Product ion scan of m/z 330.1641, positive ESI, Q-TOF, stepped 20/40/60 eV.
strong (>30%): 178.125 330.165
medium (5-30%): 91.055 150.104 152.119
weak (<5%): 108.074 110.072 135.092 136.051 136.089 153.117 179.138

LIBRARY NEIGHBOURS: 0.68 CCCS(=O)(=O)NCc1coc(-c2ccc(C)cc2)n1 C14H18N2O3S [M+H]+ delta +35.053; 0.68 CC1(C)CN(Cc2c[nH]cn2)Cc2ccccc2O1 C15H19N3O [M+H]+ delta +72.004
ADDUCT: [M+H]+
CANDIDATE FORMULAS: C18H23N3OS (+1.9 ppm), C17H25ClFNO2 (+3.2 ppm), C14H29ClFNO2S (-7.1 ppm); 40 CHNOPSFCl formulas within 10 ppm
FORMULA: C18H23N3OS
FRAGMENTS: 152.119 C8H14N3+; 150.104 C8H12N3+; 135.092 C8H11N2+; 110.072 C5H8N3+; 91.055 C7H7+
DIAGNOSTIC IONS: 91.055 = benzyl/tropylium
RDBE: 9
GROUPS: amide, thioether, benzene ring, pyrazole
SMILES: CC(SCc1ccccc1)C(=O)Nc1c2c(nn1C)CCCC2
